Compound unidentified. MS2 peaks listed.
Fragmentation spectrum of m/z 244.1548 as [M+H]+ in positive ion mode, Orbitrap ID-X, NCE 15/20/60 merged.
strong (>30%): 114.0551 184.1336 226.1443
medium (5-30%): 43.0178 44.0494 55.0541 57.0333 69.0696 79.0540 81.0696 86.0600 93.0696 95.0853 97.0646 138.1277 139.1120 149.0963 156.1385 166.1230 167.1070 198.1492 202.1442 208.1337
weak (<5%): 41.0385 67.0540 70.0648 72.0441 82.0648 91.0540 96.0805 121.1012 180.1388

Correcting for [M+H]+, the parent compound comes out at 244.1548 - 1.0073 = 243.1475 Da.
My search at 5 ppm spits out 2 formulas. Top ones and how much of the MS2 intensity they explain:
C12H21NO4 +1.9 ppm, 81%
C13H17N5 -3.6 ppm, 11%
Flag: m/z 226.1443 has no C13H17N5-derived formula; C12H21NO4 gives C12H20NO3+.
C12H21NO4 is favoured by the fragmentation data (+1.9 ppm; RDBE 3).
Identify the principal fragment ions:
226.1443 C12H20NO3+, loss of water (H2O)
184.1336 C10H18NO2+, loss of C2H4O2
167.1070 C10H15O2+, loss of C2H7NO2
139.1120 C9H15O+, loss of C3H7NO3
114.0551 C5H8NO2+, loss of C7H14O2
Explained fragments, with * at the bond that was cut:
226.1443 *C(=O)C(C)CCCCC(=O)C(C)NC(C)=O
167.1070 *C(=O)C(C)CCCCC(=O)C(*)C
139.1120 *C(C)CCCCC(=O)C(*)C
114.0551 *C(=O)C(C)NC(C)=O
What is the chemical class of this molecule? Fatty Acyls / Fatty acids and conjugates
Spectrum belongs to 8-acetamido-2-methyl-7-oxononanoic acid (C12H21NO4); structure given as OC(=O)C(C)CCCCC(=O)C(C)NC(C)=O.
